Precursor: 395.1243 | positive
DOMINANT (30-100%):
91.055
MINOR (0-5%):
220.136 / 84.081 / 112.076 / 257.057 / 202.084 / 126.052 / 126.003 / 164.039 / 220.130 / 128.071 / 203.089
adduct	[M+H]+
candidate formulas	C14H18N8O4S (-0.4 ppm), C16H21F3N2O4S (-1.0 ppm), C10H25F2N6O2PS2 (-4.0 ppm), C14H20F6N2O2S (+5.2 ppm); 181 CHNOPSFCl formulas within 10 ppm
formula	C16H21F3N2O4S
diagnostic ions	84.081 = tetrahydropyridinium (piperidine type)
smiles	C(CC(F)(F)F)N(Cc1ccccc1)S(=O)(=O)N1CCC(C(=O)O)CC1
instrument	Bruker timsTOF Pro 2
collision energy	40 eV
ccs	177.6
